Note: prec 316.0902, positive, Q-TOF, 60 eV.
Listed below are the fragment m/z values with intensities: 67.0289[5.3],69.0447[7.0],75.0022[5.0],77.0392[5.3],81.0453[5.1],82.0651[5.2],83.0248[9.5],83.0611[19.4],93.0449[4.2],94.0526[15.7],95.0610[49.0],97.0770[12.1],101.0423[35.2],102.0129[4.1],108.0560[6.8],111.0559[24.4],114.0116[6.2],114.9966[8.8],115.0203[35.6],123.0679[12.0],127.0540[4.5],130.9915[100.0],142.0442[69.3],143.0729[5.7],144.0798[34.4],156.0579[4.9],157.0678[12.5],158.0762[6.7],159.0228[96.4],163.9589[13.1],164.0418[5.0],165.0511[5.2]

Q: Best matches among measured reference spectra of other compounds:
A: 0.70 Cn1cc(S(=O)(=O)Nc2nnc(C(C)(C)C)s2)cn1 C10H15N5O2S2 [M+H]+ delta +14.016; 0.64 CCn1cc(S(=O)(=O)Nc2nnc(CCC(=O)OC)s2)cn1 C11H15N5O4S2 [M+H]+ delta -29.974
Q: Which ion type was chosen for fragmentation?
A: [M+H]+
Q: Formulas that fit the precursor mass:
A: C11H23ClNO3PS (+1.4 ppm), C11H17N5O2S2 (+1.8 ppm), C11H17F3NO4P (-5.7 ppm), C9H17NO11 (+8.8 ppm); 56 CHNOPSFCl formulas within 10 ppm
Q: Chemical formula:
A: C11H17N5O2S2
Q: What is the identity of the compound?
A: N-(5-tert-butyl-1,3,4-thiadiazol-2-yl)-1-ethyl-1H-pyrazole-4-sulfonamide
Q: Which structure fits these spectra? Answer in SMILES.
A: CCn1cc(S(=O)(=O)Nc2nnc(C(C)(C)C)s2)cn1
